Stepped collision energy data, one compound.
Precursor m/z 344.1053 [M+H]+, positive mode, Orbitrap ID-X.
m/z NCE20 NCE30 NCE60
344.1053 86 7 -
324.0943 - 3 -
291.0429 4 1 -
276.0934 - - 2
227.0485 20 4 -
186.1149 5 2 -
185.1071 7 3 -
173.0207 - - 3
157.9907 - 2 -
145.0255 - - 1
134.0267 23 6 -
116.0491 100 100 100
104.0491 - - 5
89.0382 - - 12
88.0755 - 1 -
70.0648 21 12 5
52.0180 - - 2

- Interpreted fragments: 227.0485 C9H11N2O3S+, 134.0267 C4H8NO2S+, 116.0491 C8H6N+, 89.0382 C7H5+, 70.0648 C4H8N+
- Formula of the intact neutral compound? C17H17N3O3S
- SMILES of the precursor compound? N#Cc1cccc(Cn2cc(S(=O)(=O)N3CCCC3)ccc2=O)c1
- Which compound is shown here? 3-{[2-OXO-5-(PYRROLIDINE-1-SULFONYL)-1,2-DIHYDROPYRIDIN-1-YL]METHYL}BENZONITRILE
